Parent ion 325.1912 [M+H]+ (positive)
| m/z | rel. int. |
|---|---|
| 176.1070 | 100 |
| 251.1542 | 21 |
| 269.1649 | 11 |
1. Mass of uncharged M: 324.1838
2. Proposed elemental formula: C20H24N2O2
3. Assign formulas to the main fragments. 269.1649 C17H21N2O+, 251.1542 C17H19N2+, 176.1070 C11H14NO+
4. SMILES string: CCC(=O)N(CCN(C(=O)CC)c1ccccc1)c1ccccc1
5. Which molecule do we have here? N-phenyl-N-[2-(propionylanilino)ethyl]propanamide
6. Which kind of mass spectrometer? Orbitrap ID-X
7. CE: NCE 20%
